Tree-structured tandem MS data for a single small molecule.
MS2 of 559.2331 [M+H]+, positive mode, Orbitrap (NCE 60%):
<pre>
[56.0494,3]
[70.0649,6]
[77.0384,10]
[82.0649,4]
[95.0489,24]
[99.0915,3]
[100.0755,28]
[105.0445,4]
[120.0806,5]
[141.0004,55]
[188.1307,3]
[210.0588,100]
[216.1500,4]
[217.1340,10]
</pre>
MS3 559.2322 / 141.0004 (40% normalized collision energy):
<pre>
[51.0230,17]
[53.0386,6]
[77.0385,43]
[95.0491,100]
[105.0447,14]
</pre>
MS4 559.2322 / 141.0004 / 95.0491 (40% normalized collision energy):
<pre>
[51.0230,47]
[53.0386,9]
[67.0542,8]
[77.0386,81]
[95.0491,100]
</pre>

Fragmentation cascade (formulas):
C26H35N6O6S+, minus C20H30N6O4 gives C6H5O2S+
FORMULA	C26H34N6O6S
SMILES	NC(N)=NCCCCC(=O)Nc1ccc(CC(NC(=O)C2CCCN2S(=O)(=O)c2ccccc2)C(=O)O)cc1
